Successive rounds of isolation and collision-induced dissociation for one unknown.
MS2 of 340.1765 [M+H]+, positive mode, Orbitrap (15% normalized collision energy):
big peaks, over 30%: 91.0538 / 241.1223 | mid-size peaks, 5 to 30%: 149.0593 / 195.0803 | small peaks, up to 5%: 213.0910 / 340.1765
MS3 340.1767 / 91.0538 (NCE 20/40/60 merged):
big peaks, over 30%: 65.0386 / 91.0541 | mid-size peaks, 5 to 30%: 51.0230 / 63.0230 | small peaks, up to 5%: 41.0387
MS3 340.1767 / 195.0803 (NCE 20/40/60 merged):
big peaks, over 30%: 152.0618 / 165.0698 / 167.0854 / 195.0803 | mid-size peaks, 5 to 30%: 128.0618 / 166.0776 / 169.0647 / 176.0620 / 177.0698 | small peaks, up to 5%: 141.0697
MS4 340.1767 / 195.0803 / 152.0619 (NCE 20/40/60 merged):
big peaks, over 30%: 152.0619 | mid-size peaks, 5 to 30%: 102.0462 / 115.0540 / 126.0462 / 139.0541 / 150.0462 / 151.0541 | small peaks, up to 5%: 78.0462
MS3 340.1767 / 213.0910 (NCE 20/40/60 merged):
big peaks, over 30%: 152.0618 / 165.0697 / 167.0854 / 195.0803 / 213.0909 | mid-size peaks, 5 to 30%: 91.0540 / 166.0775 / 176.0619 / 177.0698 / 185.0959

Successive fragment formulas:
C18H22N5O2+, minus C11H15N5O2 gives C7H7+
C18H22N5O2+, minus C4H11N5O gives C14H11O+, minus C2H3O gives C12H8+
C18H22N5O2+, minus C4H9N5 gives C14H13O2+
State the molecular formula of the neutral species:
C18H21N5O2
Translate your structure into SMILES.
n1nnn(C)c1NCc1ccc(OCc2ccccc2)c(OCC)c1
